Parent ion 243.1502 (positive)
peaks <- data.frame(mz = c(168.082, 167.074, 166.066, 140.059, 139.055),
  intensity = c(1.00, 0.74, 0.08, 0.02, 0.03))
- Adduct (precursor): [M+H]+
- Formula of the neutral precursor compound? C15H18N2O
- How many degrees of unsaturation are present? 8
- What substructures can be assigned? alcohol, secondary amine, benzene ring, pyridine
- Inferred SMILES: c1ccccc1C(NCCCO)c1ccccn1
- Instrument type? Bruker timsTOF Pro 2
- Energy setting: stepped 20/40/60 eV
